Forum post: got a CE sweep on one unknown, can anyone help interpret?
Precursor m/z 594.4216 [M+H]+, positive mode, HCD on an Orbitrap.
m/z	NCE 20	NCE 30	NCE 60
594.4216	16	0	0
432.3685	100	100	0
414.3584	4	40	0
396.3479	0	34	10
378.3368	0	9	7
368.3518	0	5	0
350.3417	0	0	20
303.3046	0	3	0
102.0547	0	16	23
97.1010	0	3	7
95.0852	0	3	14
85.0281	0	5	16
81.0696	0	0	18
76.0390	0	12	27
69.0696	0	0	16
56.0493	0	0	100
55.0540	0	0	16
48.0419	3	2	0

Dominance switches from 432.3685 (C24H50NO5+) to 56.0493 (C3H6N+) across the collision energy range.
fragments	432.3685 C24H50NO5+, 414.3584 C24H48NO4+, 396.3479 C24H46NO3+, 350.3417 C23H44NO+, 102.0547 C4H8NO2+, 95.0852 C7H11+, 85.0281 C4H5O2+, 81.0696 C6H9+
formula	C30H59NO10
smiles	C(CCCCCCCCCCCC(OC1OC(CO)C(O)C(O)C1O)C(C)O)CCCCC(O)C(C)NCC(=O)O
name	2-[[3,21-dihydroxy-20-[3,4,5-trihydroxy-6-(hydroxymethyl)oxan-2-yl]oxydocosan-2-yl]amino]acetic acid
